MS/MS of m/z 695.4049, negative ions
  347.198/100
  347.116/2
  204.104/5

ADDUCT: [2M-H]-
FORMULA: C19H28N2O4
GROUPS: carboxylic acid, methoxy, urea, benzene ring, piperidine
SMILES: CCC(C)(CNC(=O)N1CCC(c2ccccc2C(=O)O)CC1)OC
INSTRUMENT: Bruker timsTOF Pro 2
COLLISION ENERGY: 20 eV
CCS: 260.9
